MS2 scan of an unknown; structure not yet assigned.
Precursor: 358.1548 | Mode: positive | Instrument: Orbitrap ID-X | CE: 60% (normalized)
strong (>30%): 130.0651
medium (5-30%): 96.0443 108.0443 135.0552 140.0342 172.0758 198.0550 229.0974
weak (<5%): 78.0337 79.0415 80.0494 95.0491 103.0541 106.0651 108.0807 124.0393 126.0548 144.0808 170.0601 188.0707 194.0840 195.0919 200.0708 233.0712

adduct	[M+H]+
neutral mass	357.1477
precursor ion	C22H20N3O2+
fragments	229.0974 C13H13N2O2+; 198.0550 C12H8NO2+; 172.0758 C11H10NO+; 144.0808 C10H10N+; 135.0552 C7H7N2O+; 130.0651 C9H8N+; 108.0443 C6H6NO+; 96.0443 C5H6NO+
formula	C22H19N3O2
rdbe	15
groups	amide, benzene ring, pyridine, indole
smiles	CN(Cc1cc2ccccc2[nH]1)C(=O)c1cnccc1Oc1ccccc1
